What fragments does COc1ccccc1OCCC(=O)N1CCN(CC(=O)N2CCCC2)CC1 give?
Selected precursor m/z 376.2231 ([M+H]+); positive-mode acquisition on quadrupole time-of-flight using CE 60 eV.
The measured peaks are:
Mz:70.066; rel_int:9; id:C4H8N+ / Mz:77.039; rel_int:4; id:C6H5+ / Mz:82.066; rel_int:5; id:C5H8N+ / Mz:84.069; rel_int:8; id:C4H8N2+ / Mz:98.060; rel_int:8; id:C5H8NO+ / Mz:99.092; rel_int:100; id:C5H11N2+ / Mz:109.065; rel_int:6; id:C7H9O+ / Mz:121.029; rel_int:13; id:C7H5O2+ / Mz:122.037; rel_int:74 / Mz:124.077; rel_int:4; id:C7H10NO+ / Mz:125.071; rel_int:6; id:C6H9N2O+ / Mz:137.060; rel_int:18; id:C8H9O2+
